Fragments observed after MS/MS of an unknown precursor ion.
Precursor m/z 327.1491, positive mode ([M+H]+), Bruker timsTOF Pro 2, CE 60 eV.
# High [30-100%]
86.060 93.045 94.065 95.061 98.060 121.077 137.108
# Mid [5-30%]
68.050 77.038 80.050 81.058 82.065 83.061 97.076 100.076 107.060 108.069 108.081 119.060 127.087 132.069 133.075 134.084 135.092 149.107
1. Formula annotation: C14H22N4O3S
2. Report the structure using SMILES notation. Cn1nc2c(c1S(=O)(=O)N1CCOC3CNCC31)CCCC2
